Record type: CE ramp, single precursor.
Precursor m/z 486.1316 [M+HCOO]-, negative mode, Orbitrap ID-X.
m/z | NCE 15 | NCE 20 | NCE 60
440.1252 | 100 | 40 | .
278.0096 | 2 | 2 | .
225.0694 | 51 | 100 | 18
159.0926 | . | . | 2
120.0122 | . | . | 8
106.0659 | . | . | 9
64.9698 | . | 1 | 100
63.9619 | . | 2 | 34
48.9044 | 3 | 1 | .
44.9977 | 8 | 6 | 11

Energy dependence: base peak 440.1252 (C20H21F3N3O3S-) at low CE -> 64.9698 (HO2S-) at high CE.
Question: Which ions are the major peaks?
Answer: 440.1252 C20H21F3N3O3S-; 64.9698 HO2S-; 63.9619 O2S-
Question: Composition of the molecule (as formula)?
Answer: C20H22F3N3O3S
Question: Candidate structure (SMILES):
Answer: O=C(NCCS(=O)(=O)N1CCN(c2ccccc2)CC1)c1ccccc1C(F)(F)F
